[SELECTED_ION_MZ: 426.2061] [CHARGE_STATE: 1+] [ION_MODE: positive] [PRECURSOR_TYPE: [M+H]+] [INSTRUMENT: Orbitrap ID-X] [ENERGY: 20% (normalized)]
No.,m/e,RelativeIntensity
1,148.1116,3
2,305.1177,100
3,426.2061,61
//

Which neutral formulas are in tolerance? C19H37FNO2PS2 (+0.2 ppm), C17H32FN3O6S (-1.8 ppm), C21H27N7OS (-2.2 ppm); 52 CHNOPSFCl formulas within 5 ppm. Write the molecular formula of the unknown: C21H27N7OS. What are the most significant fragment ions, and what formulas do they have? 305.1177 C13H17N6OS+, 148.1116 C10H14N+. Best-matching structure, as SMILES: CCN(CCNC(=O)c1nc(N2CCSCC2)c2cnn(C)c2n1)c1ccccc1. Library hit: N-{2-[ETHYL(PHENYL)AMINO]ETHYL}-1-METHYL-4-(THIOMORPHOLIN-4-YL)-1H-PYRAZOLO[3,4-D]PYRIMIDINE-6-CARBOXAMIDE.
